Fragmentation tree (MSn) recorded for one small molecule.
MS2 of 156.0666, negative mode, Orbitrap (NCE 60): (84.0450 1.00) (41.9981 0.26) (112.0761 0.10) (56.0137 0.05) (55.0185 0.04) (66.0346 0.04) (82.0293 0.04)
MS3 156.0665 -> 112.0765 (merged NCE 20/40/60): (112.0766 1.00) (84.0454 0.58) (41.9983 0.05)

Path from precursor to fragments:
C7H10NO3- -(CO2)-> C6H10NO-
Question: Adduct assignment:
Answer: [M-H]-
Question: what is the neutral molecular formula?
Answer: C7H11NO3
Question: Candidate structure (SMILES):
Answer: CNC(=O)C1(C(=O)O)CCC1
